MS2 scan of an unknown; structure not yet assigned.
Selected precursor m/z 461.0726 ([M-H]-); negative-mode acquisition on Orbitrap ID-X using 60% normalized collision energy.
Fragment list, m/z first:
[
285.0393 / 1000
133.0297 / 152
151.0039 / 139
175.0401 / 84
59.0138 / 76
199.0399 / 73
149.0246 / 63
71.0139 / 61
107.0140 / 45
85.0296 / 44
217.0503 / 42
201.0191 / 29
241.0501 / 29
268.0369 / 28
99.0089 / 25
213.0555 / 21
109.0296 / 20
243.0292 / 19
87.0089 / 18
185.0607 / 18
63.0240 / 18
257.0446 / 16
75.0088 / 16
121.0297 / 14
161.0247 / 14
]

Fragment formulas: 285.0393 C15H9O6-; 151.0039 C7H3O4-; 133.0297 C8H5O2-
Identify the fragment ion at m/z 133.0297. C8H5O2-
What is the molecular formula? C21H18O12
Rings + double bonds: 13
Structural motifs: carboxylic acid; phenol; alcohol; glycoside; benzene ring
Best-matching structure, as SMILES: OC1C(C(=O)O)OC(Oc2cc(O)c3c(=O)cc(-c4ccc(O)c(O)c4)oc3c2)C(O)C1O
Name: Luteolin-7-glucuronide
